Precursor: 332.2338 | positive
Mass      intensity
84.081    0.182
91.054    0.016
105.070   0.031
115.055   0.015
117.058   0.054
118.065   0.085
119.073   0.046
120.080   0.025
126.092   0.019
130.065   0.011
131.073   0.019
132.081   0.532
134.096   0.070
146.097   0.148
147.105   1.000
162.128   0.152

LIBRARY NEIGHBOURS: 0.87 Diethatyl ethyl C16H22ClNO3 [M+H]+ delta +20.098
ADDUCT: [M+H]+
NEUTRAL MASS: 331.2260
FORMULA: C19H29N3O2
DIAGNOSTIC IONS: 84.081 = tetrahydropyridinium (piperidine type)
GROUPS: amide, aniline nitrogen, benzene ring, piperidine
SMILES: CCc1ccc(CC)c(NCC(=O)N2CCCC(NC(C)=O)C2)c1
NAME: N-(1-{2-[(2,5-diethylphenyl)amino]acetyl}piperidin-3-yl)acetamide
INSTRUMENT: Bruker timsTOF Pro 2
COLLISION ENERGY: 60 eV
CCS: 183.8
